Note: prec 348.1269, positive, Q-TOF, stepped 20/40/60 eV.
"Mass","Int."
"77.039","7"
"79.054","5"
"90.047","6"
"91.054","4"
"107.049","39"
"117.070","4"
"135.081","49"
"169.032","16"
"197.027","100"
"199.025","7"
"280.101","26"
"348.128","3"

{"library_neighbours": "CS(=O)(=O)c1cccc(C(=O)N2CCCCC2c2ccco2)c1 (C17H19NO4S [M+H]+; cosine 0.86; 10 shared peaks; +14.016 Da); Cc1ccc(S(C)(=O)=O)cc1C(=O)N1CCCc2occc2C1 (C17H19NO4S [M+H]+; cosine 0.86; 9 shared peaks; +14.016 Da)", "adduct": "[M+H]+", "formula": "C18H21NO4S", "fragments": "280.101 C14H18NO3S+; 197.027 C9H9O3S+; 169.032 C8H9O2S+; 135.081 C9H11O+; 107.049 C7H7O+; 90.047 C7H6+; 79.054 C6H7+; 77.039 C6H5+", "smiles": "O=S(C)(=O)c1ccc(C)c(C(=O)N2CCCCC2c2ccco2)c1"}
